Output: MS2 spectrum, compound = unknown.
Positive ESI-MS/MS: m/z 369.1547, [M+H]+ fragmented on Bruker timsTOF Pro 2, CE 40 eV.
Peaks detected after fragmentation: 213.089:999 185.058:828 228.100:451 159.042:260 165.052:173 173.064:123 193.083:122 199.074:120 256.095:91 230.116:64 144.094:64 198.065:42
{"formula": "C17H19F3N4O2", "smiles": "Cc1nonc1CNC(=O)N1CCC(C)(c2ccc(C(F)(F)F)cc2)C1"}
